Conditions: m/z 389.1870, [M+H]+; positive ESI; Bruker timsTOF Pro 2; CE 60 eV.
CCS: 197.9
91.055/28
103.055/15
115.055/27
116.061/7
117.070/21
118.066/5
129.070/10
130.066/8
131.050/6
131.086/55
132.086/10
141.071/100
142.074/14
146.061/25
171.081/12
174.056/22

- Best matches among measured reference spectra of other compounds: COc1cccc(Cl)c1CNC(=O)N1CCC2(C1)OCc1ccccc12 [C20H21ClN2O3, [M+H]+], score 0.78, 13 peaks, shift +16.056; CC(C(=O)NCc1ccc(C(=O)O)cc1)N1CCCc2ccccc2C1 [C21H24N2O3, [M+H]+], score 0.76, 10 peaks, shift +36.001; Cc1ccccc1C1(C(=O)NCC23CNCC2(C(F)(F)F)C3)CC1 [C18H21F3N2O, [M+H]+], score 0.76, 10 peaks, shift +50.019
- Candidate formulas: C12H27F2N6O4P (-0.6 ppm), C24H24N2O3 (+2.7 ppm), C16H28F4N2O2S (-2.7 ppm), C20H30ClFO4 (-5.0 ppm), C18H35Cl2FOS (+7.1 ppm); 94 CHNOPSFCl formulas within 10 ppm
- What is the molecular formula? C24H24N2O3
- What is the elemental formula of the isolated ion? C24H25N2O3+
- Which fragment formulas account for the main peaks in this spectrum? 141.071 C11H9+, 131.086 C10H11+, 91.055 C7H7+
- 2D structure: COc1ccc2ccccc2c1CNC(=O)N1CCC2(C1)OCc1ccccc12
